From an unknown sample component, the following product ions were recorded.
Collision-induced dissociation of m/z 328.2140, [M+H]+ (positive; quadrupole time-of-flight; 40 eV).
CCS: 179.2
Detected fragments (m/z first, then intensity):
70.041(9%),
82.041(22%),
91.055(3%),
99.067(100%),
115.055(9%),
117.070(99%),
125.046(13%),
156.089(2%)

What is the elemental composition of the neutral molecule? C18H25N5O
Candidate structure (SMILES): CN(C(=O)NCc1ncnn1C(C)(C)C)C1CCc2ccccc21
